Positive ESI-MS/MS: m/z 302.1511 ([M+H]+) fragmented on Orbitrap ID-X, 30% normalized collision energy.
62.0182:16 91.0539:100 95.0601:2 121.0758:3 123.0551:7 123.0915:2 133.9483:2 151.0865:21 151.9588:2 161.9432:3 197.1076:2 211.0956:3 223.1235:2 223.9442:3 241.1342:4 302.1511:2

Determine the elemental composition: C16H19N3O3. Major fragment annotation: 151.0865 C8H11N2O+, 123.0551 C6H7N2O+, 91.0539 C7H7+. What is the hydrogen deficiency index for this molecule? 9. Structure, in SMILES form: Cn1cc(C2CCOC2C(=O)NOCc2ccccc2)cn1.
